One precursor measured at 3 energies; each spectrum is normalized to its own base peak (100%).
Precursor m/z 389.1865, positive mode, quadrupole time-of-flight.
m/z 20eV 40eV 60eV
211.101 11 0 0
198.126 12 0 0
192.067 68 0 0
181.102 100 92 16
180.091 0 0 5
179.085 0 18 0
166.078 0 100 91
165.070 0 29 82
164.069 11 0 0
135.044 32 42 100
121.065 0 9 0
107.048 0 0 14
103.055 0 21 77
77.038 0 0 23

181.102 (C14H13+) is most intense at low collision energy but is overtaken by 135.044 (C8H7O2+) at high collision energy.
adduct	[M+H]+
fragments	192.067 C10H10NO3+, 181.102 C14H13+, 179.085 C14H11+, 135.044 C8H7O2+, 107.048 C7H7O+, 103.055 C8H7+, 77.038 C6H5+
formula	C24H24N2O3
smiles	COc1cccc(C(=O)NCC(=O)NC(Cc2ccccc2)c2ccccc2)c1
name	N-(1,2-diphenylethyl)-2-[(3-methoxyphenyl)formamido]acetamide
